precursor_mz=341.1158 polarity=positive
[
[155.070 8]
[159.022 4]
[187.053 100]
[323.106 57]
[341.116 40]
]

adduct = [M+H]+
neutral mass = 340.1093
formula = C15H20N2O5S
neutral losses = H2O (water) to 323.106
smiles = CCOC(=O)c1sc(NC(=O)C2CCCCC2C(=O)O)nc1C
instrument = Orbitrap ID-X
collision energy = 20% (normalized)
